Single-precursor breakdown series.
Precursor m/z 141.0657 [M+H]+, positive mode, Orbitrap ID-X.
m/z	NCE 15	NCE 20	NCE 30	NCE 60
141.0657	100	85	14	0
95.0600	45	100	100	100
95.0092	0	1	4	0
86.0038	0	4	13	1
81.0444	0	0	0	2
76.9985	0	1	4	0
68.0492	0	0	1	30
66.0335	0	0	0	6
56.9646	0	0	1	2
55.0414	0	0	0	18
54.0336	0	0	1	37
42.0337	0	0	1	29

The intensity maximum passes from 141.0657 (C6H9N2O2+) at low energy to 95.0600 (C5H7N2+) at high energy.
- Identify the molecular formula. C6H8N2O2
- Give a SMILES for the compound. Cn1cc(CC(=O)O)cn1
- What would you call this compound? 2-(1-methyl-1H-pyrazol-4-yl)acetic acid
